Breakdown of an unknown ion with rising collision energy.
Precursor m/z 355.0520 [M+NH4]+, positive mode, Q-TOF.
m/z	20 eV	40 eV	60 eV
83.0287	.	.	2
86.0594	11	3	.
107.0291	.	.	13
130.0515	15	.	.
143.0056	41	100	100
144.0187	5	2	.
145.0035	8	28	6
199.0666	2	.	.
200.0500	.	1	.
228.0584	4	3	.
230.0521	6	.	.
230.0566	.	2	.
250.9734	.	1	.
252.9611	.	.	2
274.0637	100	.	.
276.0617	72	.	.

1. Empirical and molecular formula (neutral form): C12H13ClFNO5S
2. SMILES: c1(F)cccc(Cl)c1CS(=O)(=O)N1CCOCC1C(=O)O
